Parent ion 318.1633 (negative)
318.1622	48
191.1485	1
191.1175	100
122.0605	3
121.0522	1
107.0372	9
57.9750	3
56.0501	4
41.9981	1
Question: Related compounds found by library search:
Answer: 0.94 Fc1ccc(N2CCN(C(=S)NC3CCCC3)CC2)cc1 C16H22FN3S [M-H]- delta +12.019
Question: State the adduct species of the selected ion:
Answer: [M-H]-
Question: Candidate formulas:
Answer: C10H22FN9S (+0.9 ppm), C18H26NO2P (+1.4 ppm), C9H24ClF2N7O (+2.1 ppm), C17H22FN3O2 (+3.0 ppm), C17H25N3OS (-3.9 ppm); 13 CHNOPSFCl formulas within 5 ppm
Question: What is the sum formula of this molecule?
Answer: C17H25N3OS
Question: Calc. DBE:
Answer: 7
Question: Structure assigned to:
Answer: N-cyclopentyl-4-(3-methoxyphenyl)piperazine-1-carbothioamide
Question: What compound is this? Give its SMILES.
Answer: C(=S)(NC1CCCC1)N1CCN(c2cccc(OC)c2)CC1
Question: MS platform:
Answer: Orbitrap ID-X, MSn scans merged into one pseudo-MS2
Question: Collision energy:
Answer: NCE 20/30/40/60 merged
